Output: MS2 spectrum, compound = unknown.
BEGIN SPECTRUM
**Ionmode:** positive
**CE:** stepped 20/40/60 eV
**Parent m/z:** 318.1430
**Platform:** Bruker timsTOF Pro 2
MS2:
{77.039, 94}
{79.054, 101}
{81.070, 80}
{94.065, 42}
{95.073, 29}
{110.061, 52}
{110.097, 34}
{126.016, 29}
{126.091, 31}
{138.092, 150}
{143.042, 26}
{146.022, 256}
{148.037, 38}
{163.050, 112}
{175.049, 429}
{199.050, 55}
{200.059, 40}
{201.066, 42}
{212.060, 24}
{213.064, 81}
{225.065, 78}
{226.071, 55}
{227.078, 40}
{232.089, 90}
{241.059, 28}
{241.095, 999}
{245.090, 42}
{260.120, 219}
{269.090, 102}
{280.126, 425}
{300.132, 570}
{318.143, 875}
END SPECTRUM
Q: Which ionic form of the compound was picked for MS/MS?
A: [M+H]+
Q: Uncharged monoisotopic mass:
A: 317.1351
Q: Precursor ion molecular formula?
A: C14H19F3N3O2+
Q: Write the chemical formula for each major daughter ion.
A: 300.132 C14H17F3N3O+; 269.090 C13H12F3N2O+; 260.120 C14H15FN3O+; 241.095 C12H12F3N2+; 213.064 C10H8F3N2+; 175.049 C7H6F3N2+; 146.022 C6H3F3N+; 79.054 C6H7+
Q: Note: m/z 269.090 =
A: C13H12F3N2O+
Q: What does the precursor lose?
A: H2O (water) to 300.132
Q: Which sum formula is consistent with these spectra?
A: C14H18F3N3O2
Q: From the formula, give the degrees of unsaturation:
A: 6
Q: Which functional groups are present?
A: amide; alcohol; pyridine; piperidine; trifluoromethyl
Q: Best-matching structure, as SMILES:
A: CNC(=O)CC1(O)CCCN(c2ccc(C(F)(F)F)cn2)C1
